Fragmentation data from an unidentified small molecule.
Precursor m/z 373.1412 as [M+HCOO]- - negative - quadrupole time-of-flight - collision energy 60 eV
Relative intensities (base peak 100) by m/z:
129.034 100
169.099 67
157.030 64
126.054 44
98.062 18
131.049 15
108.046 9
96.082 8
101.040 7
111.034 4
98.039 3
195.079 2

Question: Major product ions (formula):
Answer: 169.099 C8H13N2O2-; 157.030 C10H5O2-; 131.049 C9H7O-; 129.034 C9H5O-; 98.062 C5H8NO-
Question: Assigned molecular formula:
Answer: C18H20N2O4
Question: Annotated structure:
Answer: NC(=O)C12CCOCC1CN(C(=O)Cc1cc3ccccc3o1)C2
